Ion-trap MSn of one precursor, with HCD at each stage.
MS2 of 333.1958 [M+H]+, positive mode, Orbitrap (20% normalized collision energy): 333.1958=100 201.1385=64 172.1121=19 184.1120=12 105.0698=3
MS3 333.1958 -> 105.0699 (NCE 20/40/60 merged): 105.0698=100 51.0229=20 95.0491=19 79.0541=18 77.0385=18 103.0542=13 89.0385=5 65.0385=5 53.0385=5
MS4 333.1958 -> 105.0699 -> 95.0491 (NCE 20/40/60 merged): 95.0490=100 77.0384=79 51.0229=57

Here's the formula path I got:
C22H25N2O+ -(C14H16N2O)-> C8H9+
Give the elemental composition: C22H24N2O
Best-matching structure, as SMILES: CCn1cc2c3c(cccc31)CN(C(=O)Cc1ccccc1C)CC2
What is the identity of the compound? 1-(1-ETHYL-1,3,4,6-TETRAHYDRO-5H-AZEPINO[5,4,3-CD]INDOL-5-YL)-2-(2-METHYLPHENYL)-1-ETHANONE
